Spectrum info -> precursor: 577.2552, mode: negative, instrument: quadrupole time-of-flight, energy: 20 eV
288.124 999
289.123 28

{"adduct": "[2M-H]-", "neutral_mass": "289.1314", "formula": "C16H19NO4", "fragments": "288.124 C16H18NO4-"}
